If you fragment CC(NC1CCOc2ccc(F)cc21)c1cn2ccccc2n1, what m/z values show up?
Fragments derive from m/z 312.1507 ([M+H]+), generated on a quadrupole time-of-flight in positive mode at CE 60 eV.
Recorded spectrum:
**+++, over 30%** 78.035, 103.055, 145.076
**++, 5 to 30%** 77.039, 117.058, 118.063, 119.062, 123.061
**+, up to 5%** 91.055, 95.029, 97.045, 102.047, 133.045, 144.068, 151.056
